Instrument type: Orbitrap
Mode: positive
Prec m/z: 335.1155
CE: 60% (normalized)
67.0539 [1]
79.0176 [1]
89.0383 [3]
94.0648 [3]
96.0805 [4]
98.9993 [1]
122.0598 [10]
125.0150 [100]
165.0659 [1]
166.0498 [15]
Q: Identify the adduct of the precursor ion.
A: [M+H]+
Q: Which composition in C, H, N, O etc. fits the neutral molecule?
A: C17H19ClN2O3
Q: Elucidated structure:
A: CCOC(=O)c1[nH]c(C)c(C(=O)NCc2cccc(Cl)c2)c1C
